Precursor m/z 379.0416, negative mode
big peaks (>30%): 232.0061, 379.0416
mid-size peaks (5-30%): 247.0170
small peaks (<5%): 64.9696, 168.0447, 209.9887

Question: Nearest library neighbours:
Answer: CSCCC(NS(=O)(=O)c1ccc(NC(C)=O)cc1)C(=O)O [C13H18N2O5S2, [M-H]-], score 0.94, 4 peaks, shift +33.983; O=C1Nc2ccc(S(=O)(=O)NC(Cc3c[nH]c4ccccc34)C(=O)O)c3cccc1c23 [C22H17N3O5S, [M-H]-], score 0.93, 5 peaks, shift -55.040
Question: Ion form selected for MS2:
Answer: [M-H]-
Question: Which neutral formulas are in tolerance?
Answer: C15H12N2O10 (-0.8 ppm), C16H16N2O5S2 (-3.1 ppm), C19H10ClFN4O2 (+3.3 ppm), C12H18ClN4O4PS (+3.6 ppm), C19H9F5O3 (+4.4 ppm); 96 CHNOPSFCl formulas within 5 ppm
Question: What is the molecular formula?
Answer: C16H16N2O5S2
Question: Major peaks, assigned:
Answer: 168.0447 C11H6NO-
Question: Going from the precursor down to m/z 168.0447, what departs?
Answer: C5H9NO4S2
Question: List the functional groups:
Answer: carboxylic acid; lactam; sulfonamide; thioether; benzene ring
Question: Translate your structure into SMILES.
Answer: CSCCC(NS(=O)(=O)c1ccc2c3c(cccc13)C(=O)N2)C(=O)O
Question: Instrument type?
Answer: Orbitrap ID-X
Question: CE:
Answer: NCE 20%
